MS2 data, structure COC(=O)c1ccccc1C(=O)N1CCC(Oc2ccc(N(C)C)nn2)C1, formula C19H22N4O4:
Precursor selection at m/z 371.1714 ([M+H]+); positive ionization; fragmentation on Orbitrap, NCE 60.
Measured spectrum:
strong (>30%): 163.039 [C9H7O3+]
medium (5-30%): 140.082 [C6H10N3O+] 133.028 [C8H5O2+] 135.044 [C8H7O2+]
weak (<5%): 182.060 [C12H8NO+] 200.071 [C12H10NO2+] 125.071 77.038 [C6H5+] 125.058 [C5H7N3O+]
